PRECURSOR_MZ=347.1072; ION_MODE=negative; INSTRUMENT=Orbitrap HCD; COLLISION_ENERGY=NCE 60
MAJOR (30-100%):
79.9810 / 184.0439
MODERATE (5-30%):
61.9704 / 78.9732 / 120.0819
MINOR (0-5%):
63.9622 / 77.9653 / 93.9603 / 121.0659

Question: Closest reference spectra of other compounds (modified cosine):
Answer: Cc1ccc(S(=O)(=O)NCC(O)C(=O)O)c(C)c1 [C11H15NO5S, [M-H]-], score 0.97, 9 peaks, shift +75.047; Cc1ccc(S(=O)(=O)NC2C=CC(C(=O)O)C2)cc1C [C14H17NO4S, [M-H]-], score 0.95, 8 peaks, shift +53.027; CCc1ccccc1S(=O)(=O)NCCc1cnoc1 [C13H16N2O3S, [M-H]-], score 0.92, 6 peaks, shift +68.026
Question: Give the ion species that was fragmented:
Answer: [M-H]-
Question: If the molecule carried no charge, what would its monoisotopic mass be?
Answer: 348.1144
Question: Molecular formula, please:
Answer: C17H20N2O4S
Question: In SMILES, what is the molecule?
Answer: Cc1ccc(C)c(S(=O)(=O)NCC(Cc2ccccn2)C(=O)O)c1
